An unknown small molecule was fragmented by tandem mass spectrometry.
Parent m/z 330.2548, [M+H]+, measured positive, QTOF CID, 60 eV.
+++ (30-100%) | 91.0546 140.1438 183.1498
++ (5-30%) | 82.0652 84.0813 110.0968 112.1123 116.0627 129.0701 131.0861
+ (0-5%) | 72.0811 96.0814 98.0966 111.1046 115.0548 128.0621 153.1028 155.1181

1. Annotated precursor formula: C20H32N3O+
2. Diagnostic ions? 91.0546 = benzyl/tropylium; 84.0813 = tetrahydropyridinium (piperidine type)
3. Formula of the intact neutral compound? C20H31N3O
4. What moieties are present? tertiary amine, urea, benzene ring, piperidine
5. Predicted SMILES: CCN1CCC(CCNC(=O)NC2(C)Cc3ccccc3C2)CC1
